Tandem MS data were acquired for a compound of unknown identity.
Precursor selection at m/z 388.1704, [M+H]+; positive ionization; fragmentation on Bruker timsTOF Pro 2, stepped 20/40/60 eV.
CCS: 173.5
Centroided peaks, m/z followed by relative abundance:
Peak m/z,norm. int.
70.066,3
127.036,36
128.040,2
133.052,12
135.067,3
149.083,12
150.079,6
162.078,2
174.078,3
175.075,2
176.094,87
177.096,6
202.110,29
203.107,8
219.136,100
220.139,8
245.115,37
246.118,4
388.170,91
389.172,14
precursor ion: C18H20F2N7O+
formula: C18H19F2N7O
groups: urea, benzene ring, piperazine, pyrazole, pyrimidine, aryl fluoride
smiles: c1(N2CCN(C(=O)NCc3ccc(F)cc3F)CC2)ncnc2c1cnn2C
